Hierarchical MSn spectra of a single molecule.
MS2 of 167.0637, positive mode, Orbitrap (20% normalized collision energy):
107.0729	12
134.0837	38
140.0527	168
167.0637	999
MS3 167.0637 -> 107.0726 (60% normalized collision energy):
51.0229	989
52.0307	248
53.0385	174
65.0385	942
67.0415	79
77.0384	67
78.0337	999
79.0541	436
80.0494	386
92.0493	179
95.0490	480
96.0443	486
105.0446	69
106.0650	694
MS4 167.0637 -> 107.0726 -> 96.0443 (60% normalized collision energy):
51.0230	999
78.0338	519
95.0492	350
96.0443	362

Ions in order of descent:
C8H11N2S+ -(CH2NS)-> C7H9N+
- which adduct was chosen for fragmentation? [M+H]+
- Give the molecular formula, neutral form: C8H10N2S
- Structural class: Pyridines and derivatives
- Deduced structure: c1c(C(=N)S)ccnc1CC
- State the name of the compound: ethionamide
